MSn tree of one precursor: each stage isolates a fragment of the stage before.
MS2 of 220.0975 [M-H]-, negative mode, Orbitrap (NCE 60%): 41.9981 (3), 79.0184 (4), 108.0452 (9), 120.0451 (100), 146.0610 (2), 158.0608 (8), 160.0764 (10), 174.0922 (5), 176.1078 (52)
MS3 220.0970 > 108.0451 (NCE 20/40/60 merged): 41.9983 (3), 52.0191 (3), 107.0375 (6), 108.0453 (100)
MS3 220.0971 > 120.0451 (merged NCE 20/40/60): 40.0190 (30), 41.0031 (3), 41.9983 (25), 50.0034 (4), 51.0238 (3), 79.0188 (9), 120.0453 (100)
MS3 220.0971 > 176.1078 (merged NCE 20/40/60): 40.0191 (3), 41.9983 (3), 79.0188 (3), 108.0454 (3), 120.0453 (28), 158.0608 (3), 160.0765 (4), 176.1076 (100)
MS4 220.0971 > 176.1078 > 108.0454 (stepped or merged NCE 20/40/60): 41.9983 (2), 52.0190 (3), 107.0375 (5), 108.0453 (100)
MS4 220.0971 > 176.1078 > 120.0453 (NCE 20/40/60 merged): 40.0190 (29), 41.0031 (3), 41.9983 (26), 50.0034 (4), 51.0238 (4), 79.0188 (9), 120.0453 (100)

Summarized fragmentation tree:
C12H14NO3- -(C6H8O2)-> C6H6NO-
C12H14NO3- -(C5H8O2)-> C7H6NO-
C12H14NO3- -(CO2)-> C11H14NO- -(C5H8)-> C6H6NO-
C12H14NO3- -(CO2)-> C11H14NO- -(C4H8)-> C7H6NO-
Q: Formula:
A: C12H15NO3
Q: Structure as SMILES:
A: CC1(C)CCc2[nH]c(=O)c(C(=O)O)cc2C1
Q: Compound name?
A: 6,6-dimethyl-2-oxo-1,2,5,6,7,8-hexahydroquinoline-3-carboxylic acid
